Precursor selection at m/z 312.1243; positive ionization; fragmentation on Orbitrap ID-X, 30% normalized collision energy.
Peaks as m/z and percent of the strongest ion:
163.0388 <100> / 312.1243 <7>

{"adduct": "[M+H-H2O]+", "formula": "C18H19NO5", "smiles": "O=C(NCC1(O)CCCc2occc21)c1cccc2c1OCCO2"}
